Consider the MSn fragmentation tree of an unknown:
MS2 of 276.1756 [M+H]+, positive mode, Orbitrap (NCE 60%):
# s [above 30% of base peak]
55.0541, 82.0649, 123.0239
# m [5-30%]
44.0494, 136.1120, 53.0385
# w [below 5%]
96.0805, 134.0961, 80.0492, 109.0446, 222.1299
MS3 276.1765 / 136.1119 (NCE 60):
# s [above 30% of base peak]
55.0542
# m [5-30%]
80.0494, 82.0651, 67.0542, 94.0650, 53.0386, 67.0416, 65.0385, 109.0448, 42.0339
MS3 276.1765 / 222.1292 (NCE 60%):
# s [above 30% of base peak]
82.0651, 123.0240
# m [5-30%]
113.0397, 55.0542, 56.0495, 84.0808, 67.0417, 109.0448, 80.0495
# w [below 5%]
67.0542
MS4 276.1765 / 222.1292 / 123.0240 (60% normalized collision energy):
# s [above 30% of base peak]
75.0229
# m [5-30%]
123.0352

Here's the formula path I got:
C17H23FNO+, minus C8H9FO gives C9H14N+
C17H23FNO+, minus C4H6 gives C13H17FNO+, minus C6H13N gives C7H4FO+
1. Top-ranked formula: C17H22FNO
2. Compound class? Organic oxygen compounds > Organooxygen compounds > Carbonyl compounds
3. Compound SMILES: O=C(CC1CCN(CC2CC2)CC1)c1ccc(F)cc1
